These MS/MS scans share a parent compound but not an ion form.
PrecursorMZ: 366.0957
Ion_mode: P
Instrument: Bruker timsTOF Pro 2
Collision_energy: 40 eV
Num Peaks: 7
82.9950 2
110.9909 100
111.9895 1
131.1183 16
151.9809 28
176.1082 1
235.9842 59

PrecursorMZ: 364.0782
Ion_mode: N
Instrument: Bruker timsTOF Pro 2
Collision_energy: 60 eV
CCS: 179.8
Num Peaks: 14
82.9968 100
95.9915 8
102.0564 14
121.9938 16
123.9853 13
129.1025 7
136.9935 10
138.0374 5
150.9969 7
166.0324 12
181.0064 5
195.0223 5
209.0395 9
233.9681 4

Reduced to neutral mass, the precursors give 365.0884 from 366.0957 as [M+H]+, 365.0855 from 364.0782 as [M-H]-.
{"formula": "C16H19N3O3S2", "fragments": "from the [M-H]- precursor, 209.0395 C9H9N2O2S-; 166.0324 C8H8NOS-; 136.9935 C6H3NOS-; 123.9853 C5H2NOS-; 82.9968 C4H3S-", "smiles": "CCNC(=O)CN(CC)C(=O)c1ccsc1NC(=O)c1cccs1", "name": "N-(3-{ethyl[(ethylcarbamoyl)methyl]carbamoyl}thiophen-2-yl)thiophene-2-carboxamide"}
